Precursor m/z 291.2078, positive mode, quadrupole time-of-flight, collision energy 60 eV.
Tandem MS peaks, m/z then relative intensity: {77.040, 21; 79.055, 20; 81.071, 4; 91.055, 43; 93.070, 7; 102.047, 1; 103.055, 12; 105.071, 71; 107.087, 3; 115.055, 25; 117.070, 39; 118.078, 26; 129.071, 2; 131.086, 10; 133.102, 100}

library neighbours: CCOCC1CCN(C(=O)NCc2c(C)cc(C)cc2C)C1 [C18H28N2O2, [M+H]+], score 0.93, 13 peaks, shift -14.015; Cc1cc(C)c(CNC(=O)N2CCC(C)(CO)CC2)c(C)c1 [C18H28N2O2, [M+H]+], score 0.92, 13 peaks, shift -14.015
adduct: [M+H]+
candidate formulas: C17H26N2O2 (+3.8 ppm), C12H27ClN6 (+6.7 ppm), C12H24F2N6 (-8.7 ppm), C10H23FN8O (+9.1 ppm); 9 CHNOPSFCl formulas within 10 ppm
formula: C17H26N2O2
smiles: Cc1cc(C)c(CNC(=O)NC2CC(CCO)C2)c(C)c1
